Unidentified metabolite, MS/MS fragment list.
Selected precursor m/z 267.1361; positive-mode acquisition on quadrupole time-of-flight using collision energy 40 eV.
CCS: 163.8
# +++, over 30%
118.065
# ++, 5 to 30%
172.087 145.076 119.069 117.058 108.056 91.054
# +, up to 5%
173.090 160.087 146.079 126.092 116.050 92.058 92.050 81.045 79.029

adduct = [M+H]+
neutral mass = 266.1280
precursor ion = C14H15N6+
fragments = 118.065 C8H8N+; 117.058 C8H7N+; 91.054 C7H7+
diagnostic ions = 91.054 = benzyl/tropylium
formula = C14H14N6
rdbe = 11
groups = aniline nitrogen; benzene ring; pyrimidine
smiles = Cc1cc(CNc2ncccn2)ccc1-n1cncn1
